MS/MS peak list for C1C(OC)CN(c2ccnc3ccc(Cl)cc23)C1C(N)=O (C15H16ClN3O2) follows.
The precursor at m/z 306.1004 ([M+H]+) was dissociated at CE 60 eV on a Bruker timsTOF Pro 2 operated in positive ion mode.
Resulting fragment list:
{231.066, 2}  {229.052, 4}  {203.038, 100}  {191.038, 15}  {190.029, 8}  {189.021, 4}  {177.034, 54}  {169.075, 22}  {168.069, 42}  {167.059, 4}  {165.012, 2}  {163.019, 40}  {156.069, 10}  {155.061, 5}  {142.066, 7}  {128.050, 13}
CCS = 167.0
